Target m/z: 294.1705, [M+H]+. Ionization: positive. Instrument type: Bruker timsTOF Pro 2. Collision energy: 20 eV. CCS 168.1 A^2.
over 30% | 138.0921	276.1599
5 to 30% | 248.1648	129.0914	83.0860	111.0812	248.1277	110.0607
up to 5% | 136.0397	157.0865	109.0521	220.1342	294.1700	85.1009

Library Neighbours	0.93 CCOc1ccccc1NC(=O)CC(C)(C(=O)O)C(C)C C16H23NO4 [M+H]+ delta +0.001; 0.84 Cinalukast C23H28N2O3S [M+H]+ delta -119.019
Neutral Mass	293.1627
Candidate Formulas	C16H23NO4 (+1.8 ppm), C13H24FNO5 (-2.1 ppm), C14H25F2NOS (+2.5 ppm), C9H20FN7O3 (+7.0 ppm), C13H27NO4S (-9.7 ppm); 14 CHNOPSFCl formulas within 10 ppm
Formula	C16H23NO4
Smiles	CCOc1ccccc1NC(=O)CC(CC)(CC)C(=O)O
